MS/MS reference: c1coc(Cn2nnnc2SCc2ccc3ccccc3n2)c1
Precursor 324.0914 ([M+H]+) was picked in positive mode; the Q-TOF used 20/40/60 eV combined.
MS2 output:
-----
81.0335 = 67
101.0387 = 4
116.0622 = 4
128.0498 = 46
130.0653 = 10
143.0734 = 27
174.0379 = 100
176.0352 = 6
186.0376 = 5
187.0453 = 15
296.0854 = 3
324.0911 = 8
-----
